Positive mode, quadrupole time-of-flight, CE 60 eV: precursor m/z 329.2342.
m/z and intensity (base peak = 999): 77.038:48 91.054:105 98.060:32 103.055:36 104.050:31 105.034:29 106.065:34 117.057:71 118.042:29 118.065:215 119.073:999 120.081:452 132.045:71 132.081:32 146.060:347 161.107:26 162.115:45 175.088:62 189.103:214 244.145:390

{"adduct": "[M+H]+", "neutral_mass": "328.2263", "precursor_ion": "C19H29N4O+", "fragments": "244.145 C14H18N3O+, 189.103 C11H13N2O+, 146.060 C9H8NO+, 132.045 C8H6NO+, 120.081 C8H10N+, 119.073 C8H9N+, 118.065 C8H8N+, 117.057 C8H7N+", "diagnostic_ions": "77.038 = phenyl", "formula": "C19H28N4O", "rdbe": "8", "groups": "amide, tertiary amine, aniline nitrogen, nitrile, benzene ring, piperazine", "smiles": "CC(C)N1CCN(c2ccc(C(=O)NCC(C)(C)C#N)cc2)CC1", "name": "N-(2-cyano-2,2-dimethylethyl)-4-[4-(propan-2-yl)piperazin-1-yl]benzamide"}
